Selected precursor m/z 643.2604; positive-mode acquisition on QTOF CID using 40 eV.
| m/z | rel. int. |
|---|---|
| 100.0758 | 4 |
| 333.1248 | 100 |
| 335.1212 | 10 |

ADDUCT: [2M+Na]+
NEUTRAL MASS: 310.1351
FRAGMENTS: 100.0758 C5H10NO+
FORMULA: C15H22N2O3S
SMILES: CCN(CC1CCCO1)C(=O)CN(C)C(=O)c1cccs1
NAME: N-ethyl-2-[N-methyl-1-(thiophen-2-yl)formamido]-N-[(oxolan-2-yl)methyl]acetamide
